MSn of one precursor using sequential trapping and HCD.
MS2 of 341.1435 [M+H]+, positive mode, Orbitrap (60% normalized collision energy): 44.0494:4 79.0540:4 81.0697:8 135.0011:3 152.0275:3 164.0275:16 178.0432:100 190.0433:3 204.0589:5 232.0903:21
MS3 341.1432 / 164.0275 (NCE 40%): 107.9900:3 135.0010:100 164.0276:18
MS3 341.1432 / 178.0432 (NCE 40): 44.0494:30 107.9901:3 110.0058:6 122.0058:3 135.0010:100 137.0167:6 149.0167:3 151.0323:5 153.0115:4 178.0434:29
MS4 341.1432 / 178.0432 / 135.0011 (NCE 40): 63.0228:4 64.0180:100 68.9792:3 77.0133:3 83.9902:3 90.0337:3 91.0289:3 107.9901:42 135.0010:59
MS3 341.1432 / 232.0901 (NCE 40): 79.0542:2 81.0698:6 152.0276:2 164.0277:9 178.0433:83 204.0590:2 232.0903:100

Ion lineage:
C18H21N4OS+, minus C11H15NO gives C7H6N3S+
C18H21N4OS+, minus C10H13NO gives C8H8N3S+, minus C2H5N gives C6H3N2S+
C18H21N4OS+, minus C6H7NO gives C12H14N3S+
{"formula": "C18H20N4OS", "smiles": "Cc1cccc(OCC2CCCN(c3ncnc4ccsc34)C2)n1"}
